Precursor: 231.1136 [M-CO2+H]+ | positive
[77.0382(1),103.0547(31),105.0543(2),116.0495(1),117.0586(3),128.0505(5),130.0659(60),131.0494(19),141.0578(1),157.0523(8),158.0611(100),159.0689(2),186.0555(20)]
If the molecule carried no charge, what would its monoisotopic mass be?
274.0954
Candidate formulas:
C11H15FN2O5 (-1.3 ppm), C6H16ClFN6O3 (+1.9 ppm), C14H14N2O4 (+2.9 ppm), C10H20ClFO5 (-7.9 ppm); 33 CHNOPSFCl formulas within 10 ppm
Elemental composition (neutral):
C14H14N2O4
Assign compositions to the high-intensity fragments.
186.0555 C11H8NO2+; 158.0611 C10H8NO+; 130.0659 C9H8N+
Q: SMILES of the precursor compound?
COC(=O)CNC(=O)c1ccc(-c2ccco2)nc1C
Any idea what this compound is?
methyl 2-{[6-(furan-2-yl)-2-methylpyridin-3-yl]formamido}acetate
Instrument:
Bruker timsTOF Pro 2
Energy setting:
40 eV
Collision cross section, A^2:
149.7
